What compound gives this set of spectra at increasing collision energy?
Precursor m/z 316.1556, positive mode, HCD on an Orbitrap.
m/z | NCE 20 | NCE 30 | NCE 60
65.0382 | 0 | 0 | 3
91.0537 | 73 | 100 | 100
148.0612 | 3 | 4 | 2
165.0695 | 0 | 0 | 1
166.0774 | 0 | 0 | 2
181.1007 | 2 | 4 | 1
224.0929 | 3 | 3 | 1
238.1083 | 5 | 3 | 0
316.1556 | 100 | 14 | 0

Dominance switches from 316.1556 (C19H18N5+) to 91.0537 (C7H7+) across the collision energy range.
ADDUCT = [M+H]+
FORMULA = C19H17N5
SMILES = N#Cc1cnc(N(Cc2ccccc2)Cc2ccccc2)nc1N
NAME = 4-amino-2-(dibenzylamino)-5-pyrimidinecarbonitrile
